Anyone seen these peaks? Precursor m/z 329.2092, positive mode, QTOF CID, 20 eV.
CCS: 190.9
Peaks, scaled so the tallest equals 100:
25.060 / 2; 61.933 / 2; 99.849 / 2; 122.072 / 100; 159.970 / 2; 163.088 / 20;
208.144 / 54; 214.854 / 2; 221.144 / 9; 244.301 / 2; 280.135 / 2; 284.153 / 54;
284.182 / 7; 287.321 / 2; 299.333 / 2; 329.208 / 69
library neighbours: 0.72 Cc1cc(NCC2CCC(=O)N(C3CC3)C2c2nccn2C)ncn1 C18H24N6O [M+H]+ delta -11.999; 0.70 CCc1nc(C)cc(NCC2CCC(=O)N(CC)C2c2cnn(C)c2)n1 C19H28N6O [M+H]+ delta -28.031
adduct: [M+H]+
formula: C17H24N6O
fragments: 284.153 C15H18N5O+; 163.088 C9H11N2O+; 122.072 C6H8N3+
neutral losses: C2H7N (dimethylamine or ethylamine) to 284.153
groups: lactam; pyrazole; pyrimidine
smiles: CCN1C(=O)CCC(CNc2ccnc(C)n2)C1c1cnn(C)c1
